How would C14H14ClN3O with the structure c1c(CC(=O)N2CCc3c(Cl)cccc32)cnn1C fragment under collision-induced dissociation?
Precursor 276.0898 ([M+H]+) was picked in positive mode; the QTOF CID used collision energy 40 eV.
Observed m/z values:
mass/charge	intensity
166.042	0.02
154.042	0.20
123.056	0.05
119.074	0.47
118.066	0.15
117.058	0.02
95.061	1.00
